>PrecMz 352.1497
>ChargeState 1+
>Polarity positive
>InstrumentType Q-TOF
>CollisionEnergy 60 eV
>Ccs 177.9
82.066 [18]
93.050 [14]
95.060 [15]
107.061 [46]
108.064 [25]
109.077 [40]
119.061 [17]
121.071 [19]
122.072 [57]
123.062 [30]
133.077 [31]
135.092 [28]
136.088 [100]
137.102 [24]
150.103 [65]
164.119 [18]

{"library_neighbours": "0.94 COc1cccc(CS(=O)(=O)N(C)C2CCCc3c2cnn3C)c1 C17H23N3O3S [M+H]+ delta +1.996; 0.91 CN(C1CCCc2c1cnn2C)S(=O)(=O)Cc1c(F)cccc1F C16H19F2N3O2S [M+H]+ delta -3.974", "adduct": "[M+H]+", "candidate_formulas": "C16H21N3O6 (-1.7 ppm), C17H22FN3O2S (+2.1 ppm), C15H24F2NO4P (+3.8 ppm), C9H18F5N7O2 (-5.1 ppm); 65 CHNOPSFCl formulas within 10 ppm", "formula": "C17H22FN3O2S", "smiles": "Cc1ccc(CS(=O)(=O)N(C)C2CCCc3c2cnn3C)cc1F"}
